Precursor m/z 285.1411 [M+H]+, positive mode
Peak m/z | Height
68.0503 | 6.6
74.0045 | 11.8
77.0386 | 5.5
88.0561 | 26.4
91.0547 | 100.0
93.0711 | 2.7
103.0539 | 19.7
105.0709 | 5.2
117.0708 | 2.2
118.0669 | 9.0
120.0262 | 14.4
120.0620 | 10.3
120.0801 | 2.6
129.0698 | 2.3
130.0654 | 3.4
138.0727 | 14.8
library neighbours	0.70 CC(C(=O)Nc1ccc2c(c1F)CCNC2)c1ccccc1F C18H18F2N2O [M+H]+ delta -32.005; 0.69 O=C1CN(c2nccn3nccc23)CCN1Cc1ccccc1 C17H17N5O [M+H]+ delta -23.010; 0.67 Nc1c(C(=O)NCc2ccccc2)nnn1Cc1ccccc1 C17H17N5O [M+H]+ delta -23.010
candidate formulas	C14H18F2N2O2 (+0.7 ppm), C9H16N8O3 (-2.5 ppm), C17H17FN2O (+4.7 ppm); 24 CHNOPSFCl formulas within 10 ppm
formula	C14H18F2N2O2
precursor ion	C14H19F2N2O2+
rdbe	6
groups	amide; primary amine; benzene ring
name	3-amino-1-(6,6-difluoro-1,4-oxazepan-4-yl)-2-phenylpropan-1-one
smiles	NCC(C(=O)N1CCOCC(F)(F)C1)c1ccccc1
instrument	Bruker timsTOF Pro 2
collision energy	60 eV
ccs	163.5
